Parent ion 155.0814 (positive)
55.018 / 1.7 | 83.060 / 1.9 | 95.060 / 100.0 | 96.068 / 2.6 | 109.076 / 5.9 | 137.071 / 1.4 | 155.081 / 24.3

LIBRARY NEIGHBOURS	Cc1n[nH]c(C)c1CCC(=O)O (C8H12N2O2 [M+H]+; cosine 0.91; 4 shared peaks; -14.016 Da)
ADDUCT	[M+H]+
NEUTRAL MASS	154.0742
CANDIDATE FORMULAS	C7H10N2O2 (-0.7 ppm)
FORMULA	C7H10N2O2
FRAGMENTS	109.076 C6H9N2+; 95.060 C5H7N2+
SMILES	Cn1nccc1CCC(=O)O
INSTRUMENT	Orbitrap ID-X
COLLISION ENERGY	30% (normalized)
